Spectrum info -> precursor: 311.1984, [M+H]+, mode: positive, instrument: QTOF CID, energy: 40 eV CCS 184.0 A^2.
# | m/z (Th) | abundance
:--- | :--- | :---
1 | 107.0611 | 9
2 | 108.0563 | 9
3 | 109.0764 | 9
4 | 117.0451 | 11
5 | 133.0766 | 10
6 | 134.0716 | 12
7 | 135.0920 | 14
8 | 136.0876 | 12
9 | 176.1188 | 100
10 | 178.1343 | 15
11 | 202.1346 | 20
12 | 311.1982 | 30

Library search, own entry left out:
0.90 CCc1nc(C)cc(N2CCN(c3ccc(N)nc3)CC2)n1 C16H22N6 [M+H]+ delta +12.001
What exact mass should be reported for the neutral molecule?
310.1906
Which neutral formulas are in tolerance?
C19H25F3 (+0.9 ppm), C17H22N6 (+1.7 ppm), C16H26F4O (-2.8 ppm), C14H28F2N2OS (+6.7 ppm), C11H27ClN6O2 (+8.8 ppm); 22 CHNOPSFCl formulas within 10 ppm
Anyone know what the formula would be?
C17H22N6
Give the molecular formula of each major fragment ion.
202.1346 C12H16N3+, 178.1343 C10H16N3+, 176.1188 C10H14N3+, 136.0876 C7H10N3+, 135.0920 C8H11N2+
SMILES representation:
Cc1cc(N2CCN(c3ccc(N)nc3)CC2)nc(C2CC2)n1
